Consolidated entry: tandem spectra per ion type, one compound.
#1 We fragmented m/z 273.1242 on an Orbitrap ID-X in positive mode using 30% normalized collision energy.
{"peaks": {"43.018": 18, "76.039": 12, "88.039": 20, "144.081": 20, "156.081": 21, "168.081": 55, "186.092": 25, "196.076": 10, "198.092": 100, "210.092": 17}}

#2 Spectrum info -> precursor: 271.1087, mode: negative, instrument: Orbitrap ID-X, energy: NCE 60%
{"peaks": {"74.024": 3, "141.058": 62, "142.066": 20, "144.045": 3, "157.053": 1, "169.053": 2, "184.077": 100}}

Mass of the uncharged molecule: 272.1169 from 273.1242 as [M+H]+; 272.1160 from 271.1087 as [M-H]-.
FORMULA: C15H16N2O3
FRAGMENTS: from the [M+H]+ precursor, 198.092 C13H12NO+, 186.092 C12H12NO+, 168.081 C12H10N+, 156.081 C11H10N+, 144.081 C10H10N+
NAME: L-ANAP
SMILES: CC(=O)c1ccc2cc(NCC(N)C(=O)O)ccc2c1
